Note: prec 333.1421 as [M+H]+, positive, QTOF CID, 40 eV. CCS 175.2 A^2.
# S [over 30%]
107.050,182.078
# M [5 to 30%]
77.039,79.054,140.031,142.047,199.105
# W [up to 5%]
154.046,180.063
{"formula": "C18H18F2N2O2", "smiles": "O=C(Cc1ccccc1O)NC1CCN(c2ccc(F)cc2F)C1"}
